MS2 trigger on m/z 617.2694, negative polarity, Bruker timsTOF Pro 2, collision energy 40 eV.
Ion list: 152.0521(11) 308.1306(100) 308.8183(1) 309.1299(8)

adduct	[2M-H]-
formula	C16H20FNO4
groups	carboxylic acid, amide, benzene ring, aryl fluoride
smiles	Cc1cc(F)cc(C(=O)NCC(C(=O)O)C2CCOCC2)c1
name	3-[(3-fluoro-5-methylphenyl)formamido]-2-(oxan-4-yl)propanoic acid
